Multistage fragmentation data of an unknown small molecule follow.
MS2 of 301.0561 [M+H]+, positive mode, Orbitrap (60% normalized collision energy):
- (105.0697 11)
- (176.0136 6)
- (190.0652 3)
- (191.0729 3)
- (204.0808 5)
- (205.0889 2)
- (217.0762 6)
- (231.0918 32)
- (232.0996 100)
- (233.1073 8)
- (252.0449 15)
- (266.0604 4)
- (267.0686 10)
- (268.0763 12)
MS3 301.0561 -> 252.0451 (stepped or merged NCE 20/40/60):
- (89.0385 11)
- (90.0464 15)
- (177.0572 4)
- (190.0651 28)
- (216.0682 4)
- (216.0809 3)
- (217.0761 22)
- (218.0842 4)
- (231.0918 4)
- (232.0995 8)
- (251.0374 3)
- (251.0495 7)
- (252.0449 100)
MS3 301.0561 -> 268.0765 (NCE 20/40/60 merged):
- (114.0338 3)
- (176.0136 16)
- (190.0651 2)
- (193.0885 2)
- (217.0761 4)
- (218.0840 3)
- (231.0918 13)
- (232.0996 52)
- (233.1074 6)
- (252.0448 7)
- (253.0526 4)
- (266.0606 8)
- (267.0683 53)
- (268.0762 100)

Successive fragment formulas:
C16H14ClN2S+ -(HS)-> C16H13ClN2+
Q: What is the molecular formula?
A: C16H13ClN2S
Q: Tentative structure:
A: Cc1ccccc1C1=NCC(=S)Nc2ccc(Cl)cc21
